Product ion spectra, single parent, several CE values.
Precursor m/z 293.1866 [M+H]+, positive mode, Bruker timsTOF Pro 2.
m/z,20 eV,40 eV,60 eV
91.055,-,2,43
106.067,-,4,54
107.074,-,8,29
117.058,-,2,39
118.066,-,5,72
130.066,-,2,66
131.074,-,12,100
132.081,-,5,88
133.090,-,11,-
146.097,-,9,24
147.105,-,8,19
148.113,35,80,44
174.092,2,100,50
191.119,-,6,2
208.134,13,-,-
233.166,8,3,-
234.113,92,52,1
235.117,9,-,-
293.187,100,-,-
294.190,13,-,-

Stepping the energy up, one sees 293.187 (C16H25N2O3+) lose its lead to 131.074 (C9H9N+).
fragments	234.113 C13H16NO3+; 208.134 C12H18NO2+; 174.092 C11H12NO+; 148.113 C10H14N+; 147.105 C10H13N+; 146.097 C10H12N+; 133.090 C9H11N+; 132.081 C9H10N+
formula	C16H24N2O3
smiles	CCC(Nc1ccc(C(=O)NC(C)C)c(C)c1)C(=O)OC
